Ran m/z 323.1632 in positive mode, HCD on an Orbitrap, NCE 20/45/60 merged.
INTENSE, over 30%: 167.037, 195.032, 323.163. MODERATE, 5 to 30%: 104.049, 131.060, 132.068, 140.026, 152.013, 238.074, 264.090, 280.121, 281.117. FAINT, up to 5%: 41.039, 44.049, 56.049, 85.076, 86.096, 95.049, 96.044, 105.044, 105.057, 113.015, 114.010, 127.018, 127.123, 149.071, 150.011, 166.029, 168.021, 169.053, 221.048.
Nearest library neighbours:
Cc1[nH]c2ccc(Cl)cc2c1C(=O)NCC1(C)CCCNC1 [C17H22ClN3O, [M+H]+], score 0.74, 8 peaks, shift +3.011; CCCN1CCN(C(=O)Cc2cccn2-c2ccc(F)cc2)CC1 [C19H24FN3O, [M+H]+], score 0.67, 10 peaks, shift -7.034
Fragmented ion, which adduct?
[M+H]+
What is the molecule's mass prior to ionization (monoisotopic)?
322.1560
Which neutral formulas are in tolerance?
C15H23N4O2P (+0.2 ppm), C16H23ClN4O (-0.4 ppm), C14H19FN6O2 (+1.8 ppm), C19H21F3O (+4.6 ppm); 19 CHNOPSFCl formulas within 5 ppm
Composition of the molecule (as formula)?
C16H23ClN4O
What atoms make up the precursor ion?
C16H24ClN4O+
Note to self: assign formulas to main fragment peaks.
195.032 C9H8ClN2O+, 167.037 C8H8ClN2+, 132.068 C8H8N2+
Connectivity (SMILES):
CC(C)N1CCN(C(=O)c2cc(NC3CC3)ncc2Cl)CC1
